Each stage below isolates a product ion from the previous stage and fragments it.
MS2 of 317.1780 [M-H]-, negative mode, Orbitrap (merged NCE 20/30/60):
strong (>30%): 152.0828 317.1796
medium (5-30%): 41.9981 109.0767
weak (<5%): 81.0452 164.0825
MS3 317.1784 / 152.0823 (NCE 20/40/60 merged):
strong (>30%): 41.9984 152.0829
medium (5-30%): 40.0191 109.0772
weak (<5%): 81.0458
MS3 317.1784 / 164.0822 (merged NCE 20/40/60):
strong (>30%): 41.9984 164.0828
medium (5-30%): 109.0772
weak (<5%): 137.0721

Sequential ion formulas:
C17H22FN4O-, minus C10H12FN gives C7H10N3O-
C17H22FN4O-, minus C9H12FN gives C8H10N3O-
Q: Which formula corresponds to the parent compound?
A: C17H23FN4O
Q: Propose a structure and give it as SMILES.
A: CCCc1cc(C(=O)NCC(c2cccc(F)c2)N(C)C)n[nH]1
Q: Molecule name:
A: N-[2-(dimethylamino)-2-(3-fluorophenyl)ethyl]-3-propyl-1H-pyrazole-5-carboxamide
